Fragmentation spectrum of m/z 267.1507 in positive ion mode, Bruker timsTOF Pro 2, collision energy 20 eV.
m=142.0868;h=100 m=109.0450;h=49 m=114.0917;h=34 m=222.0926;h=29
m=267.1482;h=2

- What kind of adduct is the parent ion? [M+H]+
- Neutral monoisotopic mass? 266.1431
- Candidate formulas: C14H19FN2O2 (+1.4 ppm), C11H20F2N2O3 (-2.9 ppm), C13H24ClFO2 (-5.5 ppm), C14H22N2OS (-7.0 ppm); 12 CHNOPSFCl formulas within 10 ppm
- Which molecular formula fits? C14H19FN2O2
- Putative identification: N'-[(4-fluorophenyl)methyl]-N,N-dimethylpentanediamide
- Elucidated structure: CN(C)C(=O)CCCC(=O)NCc1ccc(F)cc1
